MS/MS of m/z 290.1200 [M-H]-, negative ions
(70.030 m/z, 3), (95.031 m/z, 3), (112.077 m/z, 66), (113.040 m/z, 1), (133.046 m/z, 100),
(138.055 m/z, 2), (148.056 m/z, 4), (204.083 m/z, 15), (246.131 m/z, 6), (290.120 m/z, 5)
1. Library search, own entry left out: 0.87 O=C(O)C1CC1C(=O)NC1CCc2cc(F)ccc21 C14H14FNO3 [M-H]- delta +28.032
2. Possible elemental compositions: C8H20ClF2N5O2 (-0.3 ppm), C16H18FNO3 (+0.7 ppm), C14H15F2N5 (-7.8 ppm), C12H14FN7O (+9.9 ppm); 23 CHNOPSFCl formulas within 10 ppm
3. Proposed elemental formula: C16H18FNO3
4. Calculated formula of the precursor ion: C16H17FNO3-
5. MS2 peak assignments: 246.131 C15H17FNO-; 204.083 C12H11FNO-; 148.056 C9H7FN-; 133.046 C9H6F-; 112.077 C6H10NO-; 95.031 C6H4F-
6. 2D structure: O=C(O)C1CCC(C(=O)NC2CCc3c(F)cccc32)C1
7. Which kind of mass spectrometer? Bruker timsTOF Pro 2
8. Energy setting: 40 eV
9. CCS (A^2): 169.8
